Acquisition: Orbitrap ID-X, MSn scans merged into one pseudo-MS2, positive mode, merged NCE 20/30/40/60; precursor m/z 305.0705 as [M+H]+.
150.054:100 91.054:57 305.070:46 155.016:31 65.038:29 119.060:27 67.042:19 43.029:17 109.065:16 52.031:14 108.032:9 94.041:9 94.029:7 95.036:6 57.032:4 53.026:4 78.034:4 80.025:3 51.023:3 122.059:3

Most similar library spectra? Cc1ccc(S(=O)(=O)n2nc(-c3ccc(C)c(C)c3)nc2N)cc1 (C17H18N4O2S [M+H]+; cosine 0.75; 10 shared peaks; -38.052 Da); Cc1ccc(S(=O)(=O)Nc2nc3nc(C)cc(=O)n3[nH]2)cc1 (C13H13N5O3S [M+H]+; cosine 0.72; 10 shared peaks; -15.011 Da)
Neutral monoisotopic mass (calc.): 304.0630
Top-ranked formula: C13H12N4O3S
Translate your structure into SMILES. Cc1ccc(S(=O)(=O)n2nc(-c3ccco3)nc2N)cc1
Title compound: 3-(2-furyl)-1-[(4-methylphenyl)sulfonyl]-1H-1,2,4-triazol-5-ylamine
